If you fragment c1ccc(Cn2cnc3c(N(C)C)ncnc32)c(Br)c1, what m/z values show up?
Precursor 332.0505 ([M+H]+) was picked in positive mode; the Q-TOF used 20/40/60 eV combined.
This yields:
mz_array = [89.039, 90.047, 168.965, 252.125, 332.051];
intensity_array = [108, 193, 999, 25, 822];
annotation = ["C7H5+", "C7H6+", "C7H6Br+", "C14H14N5+", "C14H15BrN5+"]
Ion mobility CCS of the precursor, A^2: 165.5
